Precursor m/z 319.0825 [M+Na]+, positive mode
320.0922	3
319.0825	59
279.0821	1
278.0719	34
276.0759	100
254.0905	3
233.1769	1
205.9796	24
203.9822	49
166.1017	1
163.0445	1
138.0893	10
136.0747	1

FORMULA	C14H17ClN2O3
SMILES	COCCN1C(=O)NC2CC1(C)Oc1c(Cl)cccc12
NAME	6-chloro-10-(2-methoxyethyl)-9-methyl-8-oxa-10,12-diazatricyclo[7.3.1.0,2,7]trideca-2,4,6-trien-11-one
INSTRUMENT	Bruker timsTOF Pro 2
COLLISION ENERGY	20 eV
CCS	171.9
